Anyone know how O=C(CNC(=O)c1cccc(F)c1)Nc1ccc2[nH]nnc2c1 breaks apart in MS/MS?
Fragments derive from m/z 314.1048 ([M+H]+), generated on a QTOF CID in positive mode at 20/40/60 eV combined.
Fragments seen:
75.0231 5 C6H3+
80.0497 11
95.0295 47 C6H4F+
107.0606 5
123.0245 100 C7H4FO+
135.0671 82 C6H7N4+
147.0669 3 C7H7N4+
152.0512 19 C8H7FNO+
180.0460 12 C9H7FNO2+
CCS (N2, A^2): 180.4
